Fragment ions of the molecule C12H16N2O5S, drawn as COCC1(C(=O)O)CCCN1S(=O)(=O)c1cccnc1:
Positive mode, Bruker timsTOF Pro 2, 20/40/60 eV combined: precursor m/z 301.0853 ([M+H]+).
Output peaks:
'79.0416': 26
'80.0495': 26
'96.0447': 11
'112.0761': 32
'144.0117': 10
'158.0819': 50
'255.0801': 16
'301.0858': 100
